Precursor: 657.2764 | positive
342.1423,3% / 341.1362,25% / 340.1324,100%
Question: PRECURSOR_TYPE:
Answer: [2M+Na]+
Question: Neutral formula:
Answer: C18H20FNO3
Question: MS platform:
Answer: Bruker timsTOF Pro 2
Question: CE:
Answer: 60 eV
Question: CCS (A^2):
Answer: 256.7
